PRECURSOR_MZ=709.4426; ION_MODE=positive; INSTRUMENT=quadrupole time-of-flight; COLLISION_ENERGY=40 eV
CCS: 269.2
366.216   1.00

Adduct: [2M+Na]+
Formula: C20H29N3O2
Fragments: 366.216 C20H29N3NaO2+
